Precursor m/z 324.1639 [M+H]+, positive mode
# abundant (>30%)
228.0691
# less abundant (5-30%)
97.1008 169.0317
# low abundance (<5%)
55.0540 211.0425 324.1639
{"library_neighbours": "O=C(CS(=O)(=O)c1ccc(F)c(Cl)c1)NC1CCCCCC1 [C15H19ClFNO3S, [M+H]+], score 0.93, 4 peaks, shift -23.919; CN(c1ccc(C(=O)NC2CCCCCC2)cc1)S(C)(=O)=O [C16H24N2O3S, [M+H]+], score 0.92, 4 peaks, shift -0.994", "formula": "C17H25NO3S", "precursor_ion": "C17H26NO3S+", "smiles": "c1cc(S(=O)(=O)CC(=O)NC2CCCCCC2)cc(C)c1C", "instrument": "Orbitrap ID-X", "collision_energy": "NCE 20"}
